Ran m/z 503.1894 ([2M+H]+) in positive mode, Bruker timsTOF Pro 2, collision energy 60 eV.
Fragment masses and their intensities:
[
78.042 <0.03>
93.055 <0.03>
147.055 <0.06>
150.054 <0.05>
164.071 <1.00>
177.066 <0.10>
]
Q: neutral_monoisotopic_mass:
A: 251.0906
Q: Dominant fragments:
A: 177.066 C9H9N2O2+; 164.071 C9H10NO2+; 150.054 C8H8NO2+; 147.055 C8H7N2O+
Q: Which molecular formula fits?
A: C11H13N3O4
Q: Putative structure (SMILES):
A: COC(=O)c1cccc(NCC(=O)NC(N)=O)c1
